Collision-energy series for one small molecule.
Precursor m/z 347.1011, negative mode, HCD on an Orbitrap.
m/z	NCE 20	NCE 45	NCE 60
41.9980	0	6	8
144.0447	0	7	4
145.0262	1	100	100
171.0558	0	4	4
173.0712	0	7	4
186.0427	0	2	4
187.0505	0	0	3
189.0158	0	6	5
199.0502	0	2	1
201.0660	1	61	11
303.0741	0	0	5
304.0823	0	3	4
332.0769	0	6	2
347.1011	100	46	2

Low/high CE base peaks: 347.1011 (C18H14F3N2O2-) / 145.0262 (C7H4F3-).
adduct: [M-H]-
fragments: 201.0660 C11H9N2O2-; 145.0262 C7H4F3-
formula: C18H15F3N2O2
smiles: c1cc(C(=O)Nc2ccc3c(c2)CCC(=O)N3C)ccc1C(F)(F)F
